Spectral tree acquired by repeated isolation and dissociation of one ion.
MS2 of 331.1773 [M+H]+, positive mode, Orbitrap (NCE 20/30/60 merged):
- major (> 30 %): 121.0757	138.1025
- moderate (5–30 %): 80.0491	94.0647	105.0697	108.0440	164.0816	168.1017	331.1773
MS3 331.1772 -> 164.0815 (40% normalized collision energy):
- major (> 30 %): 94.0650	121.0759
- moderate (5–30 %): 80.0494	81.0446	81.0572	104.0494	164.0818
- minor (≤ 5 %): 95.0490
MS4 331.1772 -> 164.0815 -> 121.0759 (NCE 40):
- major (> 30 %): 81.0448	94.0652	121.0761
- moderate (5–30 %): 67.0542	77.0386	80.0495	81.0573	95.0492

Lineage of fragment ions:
C17H23N4O3+ -(C9H13NO2)-> C8H10N3O+ -(CHNO)-> C7H9N2+
Composition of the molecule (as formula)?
C17H22N4O3
Annotated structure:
C(=O)(Nc1ccc(OCC)c(OC)c1)NC1CCc2[nH]ncc2C1
